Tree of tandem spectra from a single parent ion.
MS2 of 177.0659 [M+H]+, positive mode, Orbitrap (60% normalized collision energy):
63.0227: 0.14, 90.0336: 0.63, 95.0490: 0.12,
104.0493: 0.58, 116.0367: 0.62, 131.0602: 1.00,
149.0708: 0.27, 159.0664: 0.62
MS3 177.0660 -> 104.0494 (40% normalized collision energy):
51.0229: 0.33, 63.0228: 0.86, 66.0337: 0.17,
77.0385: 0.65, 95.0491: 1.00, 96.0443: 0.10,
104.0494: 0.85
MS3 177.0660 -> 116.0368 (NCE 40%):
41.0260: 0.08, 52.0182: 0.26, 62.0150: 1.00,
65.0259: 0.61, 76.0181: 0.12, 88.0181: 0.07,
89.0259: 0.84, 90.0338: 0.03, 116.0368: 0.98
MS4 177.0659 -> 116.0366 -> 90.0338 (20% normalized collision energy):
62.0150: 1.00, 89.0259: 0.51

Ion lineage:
C9H9N2O2+ -(C2H5O2)-> C7H4N2+ -(CN)-> C6H4N+
Which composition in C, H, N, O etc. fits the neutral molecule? C9H8N2O2. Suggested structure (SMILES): c1ccc(C(=O)O)c2ncn(C)c12.
